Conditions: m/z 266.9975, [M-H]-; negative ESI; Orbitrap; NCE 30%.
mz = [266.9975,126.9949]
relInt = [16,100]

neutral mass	268.0058
formula	C13H10Cl2O2
rdbe	8
smiles	Oc1ccc(Cl)cc1Cc1cc(Cl)ccc1O
name	Dichlorophen
